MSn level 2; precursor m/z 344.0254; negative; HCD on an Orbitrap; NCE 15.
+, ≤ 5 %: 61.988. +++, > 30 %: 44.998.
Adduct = [M+HCOO]-
Formula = C11H14BrN3O2
Smiles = CN(C)c1ncc(Br)cc1C(=O)N1CC(O)C1
